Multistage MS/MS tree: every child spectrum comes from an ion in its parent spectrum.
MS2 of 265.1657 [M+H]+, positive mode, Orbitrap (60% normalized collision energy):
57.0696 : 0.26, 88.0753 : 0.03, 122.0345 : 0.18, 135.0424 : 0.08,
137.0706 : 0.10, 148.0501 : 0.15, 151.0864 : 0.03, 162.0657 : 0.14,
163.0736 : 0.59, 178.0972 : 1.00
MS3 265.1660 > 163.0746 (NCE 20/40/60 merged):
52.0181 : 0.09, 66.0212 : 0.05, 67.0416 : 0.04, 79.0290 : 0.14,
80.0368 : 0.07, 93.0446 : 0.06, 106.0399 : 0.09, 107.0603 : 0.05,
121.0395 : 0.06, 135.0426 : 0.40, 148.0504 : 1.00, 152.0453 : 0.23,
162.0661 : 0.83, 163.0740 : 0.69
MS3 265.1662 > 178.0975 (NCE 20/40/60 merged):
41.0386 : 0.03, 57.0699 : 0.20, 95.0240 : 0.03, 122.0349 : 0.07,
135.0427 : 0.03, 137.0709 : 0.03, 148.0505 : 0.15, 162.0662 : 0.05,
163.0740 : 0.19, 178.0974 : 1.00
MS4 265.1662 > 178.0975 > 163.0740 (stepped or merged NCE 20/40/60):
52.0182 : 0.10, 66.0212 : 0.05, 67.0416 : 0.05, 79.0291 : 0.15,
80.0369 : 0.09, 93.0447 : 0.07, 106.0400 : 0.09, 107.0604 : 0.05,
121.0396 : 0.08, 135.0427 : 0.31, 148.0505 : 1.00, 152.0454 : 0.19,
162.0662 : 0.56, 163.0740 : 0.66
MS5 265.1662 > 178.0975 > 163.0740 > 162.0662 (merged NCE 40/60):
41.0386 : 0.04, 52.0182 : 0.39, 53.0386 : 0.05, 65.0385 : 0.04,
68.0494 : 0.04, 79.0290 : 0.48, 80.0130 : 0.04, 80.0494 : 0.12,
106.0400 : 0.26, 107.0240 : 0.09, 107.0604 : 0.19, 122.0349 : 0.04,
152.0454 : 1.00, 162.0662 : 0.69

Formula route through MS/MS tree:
C13H21N4O2+ -(C4H9NO)-> C9H12N3O+ -(CH3)-> C8H9N3O+ -(H)-> C8H8N3O+
{"formula": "C13H20N4O2", "smiles": "c1(NC(=O)N2CCOCC2)cnc(C(C)(C)C)nc1"}
